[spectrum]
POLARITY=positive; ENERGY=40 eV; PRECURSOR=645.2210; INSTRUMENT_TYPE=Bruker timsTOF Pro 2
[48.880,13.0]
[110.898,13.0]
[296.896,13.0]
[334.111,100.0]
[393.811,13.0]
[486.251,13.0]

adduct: [2M+Na]+
neutral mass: 311.1169
formula: C15H18FNO5
precursor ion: C30H36F2N2NaO10+
